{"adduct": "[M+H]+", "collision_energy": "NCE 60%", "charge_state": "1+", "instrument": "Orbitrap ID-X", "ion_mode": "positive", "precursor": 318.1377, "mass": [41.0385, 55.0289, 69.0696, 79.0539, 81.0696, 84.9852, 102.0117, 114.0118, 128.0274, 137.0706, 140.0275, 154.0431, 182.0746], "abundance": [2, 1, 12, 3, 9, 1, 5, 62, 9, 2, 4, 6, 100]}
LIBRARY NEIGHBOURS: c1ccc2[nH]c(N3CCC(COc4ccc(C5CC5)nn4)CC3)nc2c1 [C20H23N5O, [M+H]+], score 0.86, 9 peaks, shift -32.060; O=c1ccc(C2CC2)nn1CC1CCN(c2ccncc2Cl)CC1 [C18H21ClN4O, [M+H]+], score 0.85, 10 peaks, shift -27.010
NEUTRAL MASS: 317.1310
FORMULA: C15H19N5OS
FRAGMENTS: 182.0746 C8H12N3S+, 128.0274 C4H6N3S+, 114.0118 C3H4N3S+, 81.0696 C6H9+, 69.0696 C5H9+
SMILES: c1nnc(N2CCC(COc3ccc(C4CC4)nn3)CC2)s1
